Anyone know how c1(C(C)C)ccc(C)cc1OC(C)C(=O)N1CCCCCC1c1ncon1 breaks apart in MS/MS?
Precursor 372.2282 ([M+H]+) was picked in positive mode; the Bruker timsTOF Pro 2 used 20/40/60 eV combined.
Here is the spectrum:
> 91.054 12 "C7H7+"
> 96.081 27 "C6H10N+"
> 98.097 100 "C6H12N+"
> 105.070 54 "C8H9+"
> 121.066 36 "C8H9O+"
> 135.081 15 "C9H11O+"
> 149.097 29 "C10H13O+"
> 166.098 29 "C8H12N3O+"
> 168.114 71 "C8H14N3O+"
> 177.103 19
> 177.128 92 "C12H17O+"
> 222.125 15 "C11H16N3O2+"
> 330.182 14 "C18H24N3O3+"
> 372.229 76 "C21H30N3O3+"
CCS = 189.1
